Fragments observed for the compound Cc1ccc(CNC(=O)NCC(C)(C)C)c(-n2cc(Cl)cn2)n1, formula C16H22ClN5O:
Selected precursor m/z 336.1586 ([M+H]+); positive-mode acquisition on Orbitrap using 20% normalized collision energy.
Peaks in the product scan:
88.1118,33.2 C5H14N+
206.0479,100.0 C10H9ClN3+
223.0745,32.1 C10H12ClN4+
249.0537,54.4 C11H10ClN4O+
336.1578,4.3 C16H23ClN5O+
